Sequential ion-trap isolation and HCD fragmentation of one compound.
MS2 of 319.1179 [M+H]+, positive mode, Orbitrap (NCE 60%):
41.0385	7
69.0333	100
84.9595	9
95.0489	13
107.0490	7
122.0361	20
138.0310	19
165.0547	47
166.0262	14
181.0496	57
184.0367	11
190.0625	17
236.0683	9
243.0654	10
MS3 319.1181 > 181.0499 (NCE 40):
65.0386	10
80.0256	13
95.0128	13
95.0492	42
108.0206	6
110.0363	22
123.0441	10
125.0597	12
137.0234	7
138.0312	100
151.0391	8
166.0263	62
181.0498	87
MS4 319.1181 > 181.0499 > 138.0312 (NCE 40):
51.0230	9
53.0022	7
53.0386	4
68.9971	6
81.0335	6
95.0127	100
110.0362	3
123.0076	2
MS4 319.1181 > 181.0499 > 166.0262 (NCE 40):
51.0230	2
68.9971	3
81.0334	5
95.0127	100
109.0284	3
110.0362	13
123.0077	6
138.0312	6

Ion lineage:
C17H19O6+ -(C8H10O2)-> C9H9O4+ -(C2H3O)-> C7H6O3+
C17H19O6+ -(C8H10O2)-> C9H9O4+ -(CH3)-> C8H6O4+
formula: C17H18O6
class: Organoheterocyclic compounds > Benzofurans
np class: Polyketides / Aromatic polyketides / Griseofulvins
name: Dechlorogriseofulvin
smiles: COC1=CC(=O)CC(C)C12Oc1cc(OC)cc(OC)c1C2=O
main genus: Penicillium
